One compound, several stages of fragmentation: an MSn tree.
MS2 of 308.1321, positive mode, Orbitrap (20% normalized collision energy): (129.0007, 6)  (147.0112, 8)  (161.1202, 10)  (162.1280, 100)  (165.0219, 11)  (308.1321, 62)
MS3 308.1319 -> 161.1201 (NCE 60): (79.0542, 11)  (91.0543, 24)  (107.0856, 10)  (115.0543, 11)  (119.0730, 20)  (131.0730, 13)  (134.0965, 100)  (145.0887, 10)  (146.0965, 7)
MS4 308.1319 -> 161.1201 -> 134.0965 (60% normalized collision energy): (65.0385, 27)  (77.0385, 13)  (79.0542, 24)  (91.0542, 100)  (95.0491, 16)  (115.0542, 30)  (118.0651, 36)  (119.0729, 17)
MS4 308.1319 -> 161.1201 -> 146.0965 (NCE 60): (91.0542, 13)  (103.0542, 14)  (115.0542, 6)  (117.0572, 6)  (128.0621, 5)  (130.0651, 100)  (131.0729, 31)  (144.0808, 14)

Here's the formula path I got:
C16H22NO3S+ -(C5H7O3S)-> C11H15N+ -(C2H3)-> C9H12N+
C16H22NO3S+ -(C5H7O3S)-> C11H15N+ -(CH3)-> C10H12N+
Precursor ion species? [M+H]+. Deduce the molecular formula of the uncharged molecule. C16H21NO3S. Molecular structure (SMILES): C(=O)(C1CCS(=O)(=O)C1)N1CCCc2c(C)cc(C)cc21.
